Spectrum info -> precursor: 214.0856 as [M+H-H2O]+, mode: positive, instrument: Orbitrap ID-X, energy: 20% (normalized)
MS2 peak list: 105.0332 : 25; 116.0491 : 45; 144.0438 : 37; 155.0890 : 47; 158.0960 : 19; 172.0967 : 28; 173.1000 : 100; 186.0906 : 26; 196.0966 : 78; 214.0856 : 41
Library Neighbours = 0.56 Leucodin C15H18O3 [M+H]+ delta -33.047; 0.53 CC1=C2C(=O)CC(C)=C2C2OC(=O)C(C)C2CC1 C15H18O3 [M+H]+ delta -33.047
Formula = C13H13NO3
